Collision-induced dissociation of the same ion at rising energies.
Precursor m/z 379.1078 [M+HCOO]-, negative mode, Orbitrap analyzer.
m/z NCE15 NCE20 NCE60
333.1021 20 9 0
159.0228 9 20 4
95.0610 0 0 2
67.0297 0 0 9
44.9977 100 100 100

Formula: C15H18N4O3S
Smiles: CCn1cc(S(=O)(=O)N2CCCc3c(C(N)=O)cccc32)cn1
